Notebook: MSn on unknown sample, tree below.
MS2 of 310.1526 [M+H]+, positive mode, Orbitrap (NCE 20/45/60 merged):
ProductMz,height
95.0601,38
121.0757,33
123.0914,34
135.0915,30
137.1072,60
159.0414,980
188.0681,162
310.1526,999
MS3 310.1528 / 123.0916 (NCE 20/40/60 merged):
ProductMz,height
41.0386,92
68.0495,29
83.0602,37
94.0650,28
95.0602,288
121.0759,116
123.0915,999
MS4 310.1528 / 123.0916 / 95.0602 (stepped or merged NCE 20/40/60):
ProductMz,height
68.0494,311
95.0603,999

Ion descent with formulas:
C16H19F3N3+, minus C9H8F3N gives C7H11N2+, minus C2H4 gives C5H7N2+
{"formula": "C16H18F3N3", "smiles": "Cc1cnn(CC2CN(Cc3ccc(C(F)(F)F)cc3)C2)c1", "name": "4-methyl-1-[(1-{[4-(trifluoromethyl)phenyl]methyl}azetidin-3-yl)methyl]-1H-pyrazole"}
